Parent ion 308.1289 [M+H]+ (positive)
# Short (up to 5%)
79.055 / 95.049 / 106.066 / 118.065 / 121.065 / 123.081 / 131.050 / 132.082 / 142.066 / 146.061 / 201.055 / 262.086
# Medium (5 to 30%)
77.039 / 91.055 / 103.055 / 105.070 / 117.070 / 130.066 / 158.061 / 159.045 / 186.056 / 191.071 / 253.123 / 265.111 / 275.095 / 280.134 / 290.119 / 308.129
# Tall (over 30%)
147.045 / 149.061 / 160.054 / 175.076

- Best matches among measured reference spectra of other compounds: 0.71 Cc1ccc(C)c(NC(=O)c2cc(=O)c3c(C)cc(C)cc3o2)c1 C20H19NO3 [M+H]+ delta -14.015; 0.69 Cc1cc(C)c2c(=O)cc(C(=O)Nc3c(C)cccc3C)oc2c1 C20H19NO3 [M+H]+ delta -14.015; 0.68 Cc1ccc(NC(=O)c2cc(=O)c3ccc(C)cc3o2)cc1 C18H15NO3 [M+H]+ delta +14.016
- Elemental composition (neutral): C19H17NO3
- Parent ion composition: C19H18NO3+
- Hallmark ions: 91.055 = benzyl/tropylium, 77.039 = phenyl
- Putative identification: 6-ethyl-N-(2-methylphenyl)-4-oxo-4H-chromene-2-carboxamide
- Predicted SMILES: CCc1ccc2oc(C(=O)Nc3ccccc3C)cc(=O)c2c1
- Which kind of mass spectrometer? Bruker timsTOF Pro 2
- CE: 40 eV
- Collision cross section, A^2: 177.8
